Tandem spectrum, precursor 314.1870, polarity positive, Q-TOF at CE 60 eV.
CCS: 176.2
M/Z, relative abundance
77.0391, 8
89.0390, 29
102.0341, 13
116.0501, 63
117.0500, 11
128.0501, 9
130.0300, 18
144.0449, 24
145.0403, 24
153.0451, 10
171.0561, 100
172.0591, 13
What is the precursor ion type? [M+H]+
What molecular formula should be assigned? C18H23N3O2
Structure, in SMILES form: CC1(C)CCCC(CNC(=O)c2ccccc2-n2cccn2)O1
Name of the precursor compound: N-[(6,6-dimethyloxan-2-yl)methyl]-2-(1H-pyrazol-1-yl)benzamide
